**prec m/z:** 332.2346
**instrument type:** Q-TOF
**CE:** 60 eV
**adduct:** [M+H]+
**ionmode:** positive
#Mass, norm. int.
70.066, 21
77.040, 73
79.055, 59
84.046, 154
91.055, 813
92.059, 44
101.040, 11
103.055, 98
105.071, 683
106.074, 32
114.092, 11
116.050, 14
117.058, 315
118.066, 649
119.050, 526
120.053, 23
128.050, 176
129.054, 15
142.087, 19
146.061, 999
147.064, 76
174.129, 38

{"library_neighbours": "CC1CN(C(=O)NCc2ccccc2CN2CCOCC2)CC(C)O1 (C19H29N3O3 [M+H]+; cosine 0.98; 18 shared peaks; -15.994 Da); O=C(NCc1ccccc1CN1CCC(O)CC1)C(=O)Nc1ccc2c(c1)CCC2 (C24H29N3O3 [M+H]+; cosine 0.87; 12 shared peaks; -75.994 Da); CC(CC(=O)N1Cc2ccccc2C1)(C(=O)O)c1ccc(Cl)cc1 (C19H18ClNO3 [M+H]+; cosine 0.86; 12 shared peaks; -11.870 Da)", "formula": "C19H29N3O2", "fragments": "146.061 C9H8NO+, 119.050 C8H7O+, 118.066 C8H8N+, 105.071 C8H9+, 91.055 C7H7+", "diagnostic_ions": "91.055 = benzyl/tropylium, 77.040 = phenyl", "smiles": "CC1CN(C(=O)NCc2ccccc2CN2CCCC2)CC(C)O1"}
